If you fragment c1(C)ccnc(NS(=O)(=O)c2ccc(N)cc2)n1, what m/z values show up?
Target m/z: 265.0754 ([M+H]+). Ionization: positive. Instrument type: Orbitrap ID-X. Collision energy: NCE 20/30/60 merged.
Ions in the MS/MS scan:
abundant [over 30%] at m/z 65.038, 92.049 [C6H6N+], 108.044, 110.071 [C5H8N3+], 156.011 [C6H6NO2S+], 190.028, 265.075 [C11H13N4O2S+].
less abundant [5 to 30%] at m/z 80.049, 81.045 [C4H5N2+], 94.065 [C6H8N+], 110.060, 172.017 [C5H6N3O2S+], 174.022, 199.098.
low abundance [up to 5%] at m/z 67.029, 68.049, 93.044 [C5H5N2+], 93.057 [C6H7N+], 111.055.
